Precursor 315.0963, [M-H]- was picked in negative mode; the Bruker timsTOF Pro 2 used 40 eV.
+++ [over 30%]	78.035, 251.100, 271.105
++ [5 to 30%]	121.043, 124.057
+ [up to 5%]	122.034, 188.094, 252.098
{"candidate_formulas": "C14H15F3N2O3 (+0.3 ppm), C9H16ClF3N6O (+3.0 ppm), C9H19ClF2N6S (-4.0 ppm), C14H18ClF5 (+5.9 ppm), C12H23ClFO4P (+9.3 ppm); 60 CHNOPSFCl formulas within 10 ppm", "formula": "C14H15F3N2O3", "fragments": "271.105 C13H14F3N2O-, 251.100 C13H13F2N2O-, 124.057 C7H7FN-, 78.035 C5H4N-", "neutral_losses": "CO2 (carbon dioxide) to 271.105", "groups": "carboxylic acid, amide, pyridine, trifluoromethyl", "smiles": "O=C(NC1CCCC(C(F)(F)F)C1)c1ccc(C(=O)O)nc1"}
